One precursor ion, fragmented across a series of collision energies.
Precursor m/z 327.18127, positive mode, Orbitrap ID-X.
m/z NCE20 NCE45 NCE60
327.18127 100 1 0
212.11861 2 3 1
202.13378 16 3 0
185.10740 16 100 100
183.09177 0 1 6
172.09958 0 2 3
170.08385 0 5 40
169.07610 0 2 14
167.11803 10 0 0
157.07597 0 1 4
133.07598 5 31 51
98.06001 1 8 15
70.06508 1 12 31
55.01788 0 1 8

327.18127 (C18H23N4O2+) dominates at low energy and 185.10740 (C12H13N2+) at high energy.
Which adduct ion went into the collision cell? [M+H]+
For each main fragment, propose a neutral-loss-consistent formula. 202.13378 C12H16N3+; 185.10740 C12H13N2+; 170.08385 C11H10N2+; 169.07610 C11H9N2+; 167.11803 C9H15N2O+; 133.07598 C8H9N2+; 98.06001 C5H8NO+; 70.06508 C4H8N+
Molecular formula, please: C18H22N4O2
SMILES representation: Cn1c(C2CCCN2C(=O)C2CCCC(=O)N2)nc2ccccc21
